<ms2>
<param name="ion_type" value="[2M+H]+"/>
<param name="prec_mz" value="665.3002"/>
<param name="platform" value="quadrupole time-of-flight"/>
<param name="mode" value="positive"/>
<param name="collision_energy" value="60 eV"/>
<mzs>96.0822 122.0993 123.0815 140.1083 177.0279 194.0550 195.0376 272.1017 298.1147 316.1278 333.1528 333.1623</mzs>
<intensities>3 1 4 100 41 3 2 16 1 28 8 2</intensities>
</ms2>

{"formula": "C14H19F3N4O2", "fragments": "333.1528 C14H20F3N4O2+, 140.1083 C8H14NO+", "smiles": "Cc1c(C(F)(F)F)n[nH]c1C(=O)N1CCCC(CC(N)=O)CC1"}
